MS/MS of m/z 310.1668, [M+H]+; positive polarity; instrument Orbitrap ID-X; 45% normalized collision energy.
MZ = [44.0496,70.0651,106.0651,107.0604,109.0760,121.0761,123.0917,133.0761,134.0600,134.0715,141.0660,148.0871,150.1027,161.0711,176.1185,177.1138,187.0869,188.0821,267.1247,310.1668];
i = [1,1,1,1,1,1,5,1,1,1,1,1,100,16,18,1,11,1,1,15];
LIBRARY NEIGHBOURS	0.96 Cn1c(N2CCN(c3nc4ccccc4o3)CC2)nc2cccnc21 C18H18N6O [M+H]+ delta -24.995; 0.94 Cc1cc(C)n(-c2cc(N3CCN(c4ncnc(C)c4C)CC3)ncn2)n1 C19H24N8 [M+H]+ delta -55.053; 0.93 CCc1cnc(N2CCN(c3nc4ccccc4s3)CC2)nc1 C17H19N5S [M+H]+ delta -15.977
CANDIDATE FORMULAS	C17H19N5O (+1.8 ppm), C14H20FN5O2 (-1.9 ppm), C13H24FNO6 (+2.5 ppm), C9H23N7O3S (+3.9 ppm), C16H24ClN3O (-4.1 ppm); 11 CHNOPSFCl formulas within 5 ppm
FORMULA	C17H19N5O
FRAGMENTS	187.0869 C11H11N2O+; 176.1185 C10H14N3+; 161.0711 C9H9N2O+; 150.1027 C8H12N3+
GROUPS	benzene ring; piperazine; pyrimidine
SMILES	c1(C)c(C)ncnc1N1CCN(c2nc3ccccc3o2)CC1
